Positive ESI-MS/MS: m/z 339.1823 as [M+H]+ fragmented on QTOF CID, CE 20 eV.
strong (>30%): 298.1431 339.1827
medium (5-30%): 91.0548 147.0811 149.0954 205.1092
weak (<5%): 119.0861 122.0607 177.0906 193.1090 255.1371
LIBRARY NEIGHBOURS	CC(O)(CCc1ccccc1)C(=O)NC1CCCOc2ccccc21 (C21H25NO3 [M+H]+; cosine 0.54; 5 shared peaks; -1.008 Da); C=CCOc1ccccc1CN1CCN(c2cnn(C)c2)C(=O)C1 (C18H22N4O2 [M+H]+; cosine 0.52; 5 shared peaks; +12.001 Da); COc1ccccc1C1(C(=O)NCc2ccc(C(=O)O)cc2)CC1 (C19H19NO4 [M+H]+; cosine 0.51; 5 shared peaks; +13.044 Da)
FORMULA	C19H22N4O2
FRAGMENTS	298.1431 C16H18N4O2+, 205.1092 C10H13N4O+, 149.0954 C10H13O+, 147.0811 C10H11O+, 91.0548 C7H7+
DIAGNOSTIC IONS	91.0548 = benzyl/tropylium
GROUPS	amide, benzene ring, pyrrolidine, pyrimidine
SMILES	C=CCOc1ccccc1CNC(=O)c1ccnc(N2CCCC2)n1
NAME	N-{[2-(prop-2-en-1-yloxy)phenyl]methyl}-2-(pyrrolidin-1-yl)pyrimidine-4-carboxamide
